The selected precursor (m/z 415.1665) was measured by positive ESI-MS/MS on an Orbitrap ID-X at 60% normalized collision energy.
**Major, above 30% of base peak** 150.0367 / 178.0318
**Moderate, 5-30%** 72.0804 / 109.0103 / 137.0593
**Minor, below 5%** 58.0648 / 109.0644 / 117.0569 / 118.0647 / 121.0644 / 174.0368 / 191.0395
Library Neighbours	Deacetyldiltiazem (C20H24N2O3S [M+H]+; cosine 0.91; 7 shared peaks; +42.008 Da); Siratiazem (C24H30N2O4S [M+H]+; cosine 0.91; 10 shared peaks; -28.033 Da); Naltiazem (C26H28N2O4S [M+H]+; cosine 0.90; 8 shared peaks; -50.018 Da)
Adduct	[M+H]+
Formula	C22H26N2O4S
Diagnostic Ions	58.0648 = dimethyliminium
Class	Organoheterocyclic compounds > Benzothiazepines
Smiles	COc1ccc(C2Sc3ccccc3N(CCN(C)C)C(=O)C2OC(C)=O)cc1
Name	diltiazem
